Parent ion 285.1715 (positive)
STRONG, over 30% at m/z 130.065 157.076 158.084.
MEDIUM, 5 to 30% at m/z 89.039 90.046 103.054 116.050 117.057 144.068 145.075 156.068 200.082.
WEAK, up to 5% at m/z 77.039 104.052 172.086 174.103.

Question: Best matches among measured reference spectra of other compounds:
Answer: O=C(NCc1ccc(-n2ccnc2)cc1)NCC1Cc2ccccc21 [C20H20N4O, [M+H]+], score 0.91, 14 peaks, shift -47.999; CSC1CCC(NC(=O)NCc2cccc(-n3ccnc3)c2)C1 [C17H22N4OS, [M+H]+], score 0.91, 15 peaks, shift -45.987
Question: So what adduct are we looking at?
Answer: [M+H]+
Question: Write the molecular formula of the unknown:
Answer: C16H20N4O
Question: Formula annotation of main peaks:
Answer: 200.082 C11H10N3O+, 158.084 C10H10N2+, 157.076 C10H9N2+, 90.046 C7H6+, 89.039 C7H5+
Question: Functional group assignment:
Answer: urea, benzene ring, imidazole
Question: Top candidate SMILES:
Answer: O=C(NCCC1CC1)NCc1cccc(-n2ccnc2)c1
Question: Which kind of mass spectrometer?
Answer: Bruker timsTOF Pro 2
Question: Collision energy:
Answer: 60 eV
Question: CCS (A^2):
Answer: 176.8
